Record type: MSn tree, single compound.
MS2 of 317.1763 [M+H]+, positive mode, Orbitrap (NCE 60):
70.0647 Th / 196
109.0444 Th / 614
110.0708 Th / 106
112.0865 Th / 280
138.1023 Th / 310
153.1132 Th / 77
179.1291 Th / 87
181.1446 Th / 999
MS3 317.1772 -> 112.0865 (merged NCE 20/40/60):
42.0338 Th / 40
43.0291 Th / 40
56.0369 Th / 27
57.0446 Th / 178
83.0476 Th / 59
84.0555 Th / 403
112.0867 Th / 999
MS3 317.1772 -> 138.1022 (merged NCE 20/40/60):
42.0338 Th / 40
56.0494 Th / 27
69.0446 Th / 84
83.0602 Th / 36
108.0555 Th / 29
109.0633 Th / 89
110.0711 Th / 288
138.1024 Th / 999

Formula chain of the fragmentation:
C17H22FN4O+ -(C12H12FNO)-> C5H10N3+
C17H22FN4O+ -(C10H10FNO)-> C7H12N3+
Predicted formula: C17H21FN4O
Candidate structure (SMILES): CCn1ccnc1N1CCN(C(=O)Cc2ccc(F)cc2)CC1
